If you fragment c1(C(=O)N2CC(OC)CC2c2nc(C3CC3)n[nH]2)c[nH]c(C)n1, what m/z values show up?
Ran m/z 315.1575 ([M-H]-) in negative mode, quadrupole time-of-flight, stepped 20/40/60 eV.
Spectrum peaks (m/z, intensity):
(81.0465,0.056) (C4H5N2-)
(124.0515,0.271) (C5H6N3O-)
(148.0883,0.272) (C8H10N3-)
(158.0724,0.074) (C9H8N3-)
(175.0995,0.223) (C9H11N4-)
(190.0984,0.060) (C10H12N3O-)
(207.1255,0.659) (C10H15N4O-)
(315.1574,1.000) (C15H19N6O2-)
Ion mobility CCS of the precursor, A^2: 178.3
